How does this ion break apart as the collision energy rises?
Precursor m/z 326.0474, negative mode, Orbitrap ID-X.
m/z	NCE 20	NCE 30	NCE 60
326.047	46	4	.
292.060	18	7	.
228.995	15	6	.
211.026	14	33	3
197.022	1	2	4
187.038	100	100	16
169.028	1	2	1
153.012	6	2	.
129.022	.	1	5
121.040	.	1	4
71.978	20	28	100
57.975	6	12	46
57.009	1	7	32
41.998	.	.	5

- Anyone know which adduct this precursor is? [M-H]-
- Assigned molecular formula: C12H14ClN5O2S
- Structure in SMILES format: Clc1c(C(=O)NNC(=S)NCc2ccco2)nn(C)c1C
